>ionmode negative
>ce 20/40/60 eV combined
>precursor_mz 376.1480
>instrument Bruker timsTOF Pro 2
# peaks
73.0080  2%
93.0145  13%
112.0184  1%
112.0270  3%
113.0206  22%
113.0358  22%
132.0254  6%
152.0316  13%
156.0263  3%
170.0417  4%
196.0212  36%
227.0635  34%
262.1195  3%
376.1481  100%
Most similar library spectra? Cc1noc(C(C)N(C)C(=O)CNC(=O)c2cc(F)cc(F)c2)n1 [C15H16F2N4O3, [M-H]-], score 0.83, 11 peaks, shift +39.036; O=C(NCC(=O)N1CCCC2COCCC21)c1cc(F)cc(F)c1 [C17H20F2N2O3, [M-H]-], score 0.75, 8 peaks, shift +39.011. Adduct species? [M-H]-. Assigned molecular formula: C19H21F2N3O3. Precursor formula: C19H20F2N3O3-. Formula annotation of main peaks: 227.0635 C10H9F2N2O2-; 196.0212 C9H4F2NO2-; 113.0358 C4H5N2O2-. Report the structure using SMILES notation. COc1c(C)cnc(CN(C)C(=O)CNC(=O)c2cc(F)cc(F)c2)c1C. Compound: 2-[(3,5-difluorophenyl)formamido]-N-[(4-methoxy-3,5-dimethylpyridin-2-yl)methyl]-N-methylacetamide.
